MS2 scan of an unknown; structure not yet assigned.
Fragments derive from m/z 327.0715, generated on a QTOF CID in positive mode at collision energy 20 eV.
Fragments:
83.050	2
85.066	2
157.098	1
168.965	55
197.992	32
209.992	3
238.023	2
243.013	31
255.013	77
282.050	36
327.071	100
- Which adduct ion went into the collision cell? [M+H]+
- State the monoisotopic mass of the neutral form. 326.0630
- What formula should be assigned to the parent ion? C14H20BrN2O2+
- Formula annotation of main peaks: 282.050 C13H17BrNO+; 255.013 C10H12BrN2O+; 168.965 C7H6Br+
- m/z 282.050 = C13H17BrNO+
- Losses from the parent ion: CH3NO (formamide (or NH3 + CO)) to 282.050
- Best-fit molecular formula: C14H19BrN2O2
- Unsaturation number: 6
- Annotated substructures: amide; tertiary amine; benzene ring; aryl bromide
- Can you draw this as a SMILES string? NC(=O)CN(Cc1cccc(Br)c1)C1CCOCC1
